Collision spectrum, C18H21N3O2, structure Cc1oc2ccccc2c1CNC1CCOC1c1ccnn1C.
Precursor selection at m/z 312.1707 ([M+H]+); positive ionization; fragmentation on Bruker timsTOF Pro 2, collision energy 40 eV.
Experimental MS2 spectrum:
83.0607 (9) [C4H7N2+]  95.0605 (7) [C5H7N2+]  113.0713 (13) [C5H9N2O+]  115.0544 (6) [C9H7+]  117.0704 (3) [C9H9+]  145.0653 (100) [C10H9O+]
